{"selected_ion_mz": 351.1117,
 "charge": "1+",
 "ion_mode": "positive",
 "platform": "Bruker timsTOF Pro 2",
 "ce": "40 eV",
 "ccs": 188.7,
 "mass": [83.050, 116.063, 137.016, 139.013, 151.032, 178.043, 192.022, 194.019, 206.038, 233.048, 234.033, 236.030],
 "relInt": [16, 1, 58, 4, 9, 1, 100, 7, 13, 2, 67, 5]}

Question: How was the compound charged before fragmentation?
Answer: [M+H]+
Question: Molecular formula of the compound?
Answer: C17H19ClN2O4
Question: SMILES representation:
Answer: O=C(CCc1ncc(-c2ccccc2Cl)o1)NCC1(O)CCOC1
